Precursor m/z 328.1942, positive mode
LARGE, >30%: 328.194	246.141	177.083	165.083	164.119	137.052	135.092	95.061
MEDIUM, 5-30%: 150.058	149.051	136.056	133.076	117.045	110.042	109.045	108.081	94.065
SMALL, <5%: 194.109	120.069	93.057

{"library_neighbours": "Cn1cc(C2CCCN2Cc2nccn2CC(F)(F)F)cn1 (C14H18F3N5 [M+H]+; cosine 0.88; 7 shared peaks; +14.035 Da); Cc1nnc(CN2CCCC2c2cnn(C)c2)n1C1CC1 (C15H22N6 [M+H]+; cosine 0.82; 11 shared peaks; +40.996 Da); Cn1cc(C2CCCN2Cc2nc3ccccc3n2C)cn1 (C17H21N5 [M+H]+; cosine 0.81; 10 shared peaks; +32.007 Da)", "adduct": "[M+H]+", "candidate_formulas": "C10H29N7OS2 (-1.8 ppm), C18H22FN5 (+3.1 ppm), C14H30FNO4S (-3.2 ppm), C13H31ClN3O2P (+8.2 ppm); 24 CHNOPSFCl formulas within 10 ppm", "formula": "C18H22FN5", "groups": "tertiary amine, benzene ring, pyrrolidine, imidazole, pyrazole, aryl fluoride", "smiles": "CCn1c(CN2CCCC2c2cnn(C)c2)nc2c(F)cccc21", "instrument": "Bruker timsTOF Pro 2", "collision_energy": "20/40/60 eV combined", "ccs": "173.2"}
